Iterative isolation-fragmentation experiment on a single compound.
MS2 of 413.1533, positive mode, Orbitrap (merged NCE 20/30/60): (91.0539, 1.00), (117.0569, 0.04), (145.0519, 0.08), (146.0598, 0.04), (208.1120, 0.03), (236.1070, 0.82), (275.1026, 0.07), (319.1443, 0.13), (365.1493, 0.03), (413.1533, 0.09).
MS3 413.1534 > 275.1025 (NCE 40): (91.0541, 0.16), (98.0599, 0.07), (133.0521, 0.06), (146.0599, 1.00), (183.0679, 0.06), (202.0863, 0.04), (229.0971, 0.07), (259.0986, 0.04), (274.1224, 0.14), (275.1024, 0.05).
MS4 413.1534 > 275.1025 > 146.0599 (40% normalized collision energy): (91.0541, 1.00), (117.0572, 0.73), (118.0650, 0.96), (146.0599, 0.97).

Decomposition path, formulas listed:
C22H25N2O4S+ -(C8H10S)-> C14H15N2O4+ -(C5H7NO3)-> C9H8NO+
Ion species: [M+H]+. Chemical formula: C22H24N2O4S. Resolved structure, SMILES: CSCCC(NC(=O)Cn1ccc2cc(OCc3ccccc3)ccc21)C(=O)O.
